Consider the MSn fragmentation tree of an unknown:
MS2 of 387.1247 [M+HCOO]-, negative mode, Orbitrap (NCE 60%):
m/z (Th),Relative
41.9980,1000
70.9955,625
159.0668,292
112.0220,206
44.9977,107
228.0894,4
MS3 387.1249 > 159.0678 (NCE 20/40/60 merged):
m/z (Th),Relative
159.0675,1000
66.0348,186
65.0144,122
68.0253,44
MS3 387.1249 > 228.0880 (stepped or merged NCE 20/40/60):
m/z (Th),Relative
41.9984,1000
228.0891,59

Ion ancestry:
C17H19N6O3S- -(C9H12N2O3S)-> C8H7N4-
C17H19N6O3S- -(C6H9NO2S)-> C11H10N5O-
Formula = C16H18N6OS
Smiles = Cc1nc(C)c(C(=O)NCCNc2cc(-n3cccc3)ncn2)s1
